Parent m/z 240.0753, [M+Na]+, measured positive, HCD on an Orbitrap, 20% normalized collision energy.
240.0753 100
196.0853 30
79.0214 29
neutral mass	217.0851
formula	C11H11N3O2
precursor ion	C11H11N3NaO2+
fragments	196.0853 C10H11N3Na+
groups	carboxylic acid, benzene ring
smiles	Cc1ccc(-n2nnc(C(=O)O)c2C)cc1
